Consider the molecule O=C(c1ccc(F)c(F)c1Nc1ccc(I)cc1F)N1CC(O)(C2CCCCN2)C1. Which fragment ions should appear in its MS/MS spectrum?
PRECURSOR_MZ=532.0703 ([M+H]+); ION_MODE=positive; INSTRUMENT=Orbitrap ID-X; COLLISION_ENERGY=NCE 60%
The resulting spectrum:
249.0399 -> 100 (C13H6F3NO+) | 221.0450 -> 3 (C12H6F3N+) | 157.1334 -> 3 (C8H17N2O+) | 122.0961 -> 6 (C8H12N+) | 110.0961 -> 5 (C7H12N+) | 84.0804 -> 58 (C5H10N+) | 82.0523 -> 6 (C4H6N2+) | 56.0493 -> 9 (C3H6N+)
